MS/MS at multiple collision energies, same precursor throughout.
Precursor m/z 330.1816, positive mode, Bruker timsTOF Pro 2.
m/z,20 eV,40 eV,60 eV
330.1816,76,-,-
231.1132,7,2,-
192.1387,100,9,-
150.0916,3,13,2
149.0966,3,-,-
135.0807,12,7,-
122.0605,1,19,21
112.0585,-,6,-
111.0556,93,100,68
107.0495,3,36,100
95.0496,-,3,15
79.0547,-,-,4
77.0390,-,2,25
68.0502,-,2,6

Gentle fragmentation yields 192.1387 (C12H18NO+) as the main ion, while stronger fragmentation makes 107.0495 (C7H7O+) the main ion.
Fragmented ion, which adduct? [M+H]+
Give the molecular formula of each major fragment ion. 192.1387 C12H18NO+, 150.0916 C9H12NO+, 135.0807 C9H11O+, 111.0556 C5H7N2O+, 107.0495 C7H7O+, 95.0496 C6H7O+, 77.0390 C6H5+
Write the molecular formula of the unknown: C18H23N3O3
Write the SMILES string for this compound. CCOc1ccc(CN(C(=O)c2ccnc(OC)n2)C(C)C)cc1
Compound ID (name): N-[(4-ethoxyphenyl)methyl]-2-methoxy-N-(propan-2-yl)pyrimidine-4-carboxamide
